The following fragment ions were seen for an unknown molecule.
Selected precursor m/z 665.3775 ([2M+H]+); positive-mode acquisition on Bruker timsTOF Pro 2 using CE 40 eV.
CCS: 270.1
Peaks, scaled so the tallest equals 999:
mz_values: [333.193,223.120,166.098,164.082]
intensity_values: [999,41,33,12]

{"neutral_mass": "332.1848", "precursor_ion": "C34H49N8O6+", "formula": "C17H24N4O3", "rdbe": "8", "groups": "amide; furan", "smiles": "CCc1oc(C(=O)N(C)CC2OCCC2c2nc(C)n[nH]2)cc1C"}
